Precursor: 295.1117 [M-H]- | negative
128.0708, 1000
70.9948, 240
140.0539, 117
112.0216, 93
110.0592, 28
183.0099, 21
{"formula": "C14H20N2O3S", "rdbe": "6", "smiles": "Cc1nc(CCCC(=O)N2CCC(C(=O)O)CC2)cs1", "instrument": "Bruker timsTOF Pro 2", "collision_energy": "40 eV", "ccs": "186.1"}
